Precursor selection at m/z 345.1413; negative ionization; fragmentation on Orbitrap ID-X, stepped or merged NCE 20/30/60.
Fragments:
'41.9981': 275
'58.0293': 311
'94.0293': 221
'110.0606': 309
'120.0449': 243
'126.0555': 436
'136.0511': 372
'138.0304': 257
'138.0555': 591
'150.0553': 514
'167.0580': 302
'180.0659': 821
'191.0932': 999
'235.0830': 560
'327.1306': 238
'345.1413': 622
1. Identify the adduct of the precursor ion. [M-H]-
2. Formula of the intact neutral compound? C13H22N4O7
3. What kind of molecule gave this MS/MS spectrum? Carboxylic acids and derivatives / Carboxylic acid derivatives
4. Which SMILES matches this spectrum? COC(C(O)CO)C1OC(C(=O)O)=CC(N=C(N)N)C1NC(C)=O
5. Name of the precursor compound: Laninamivir
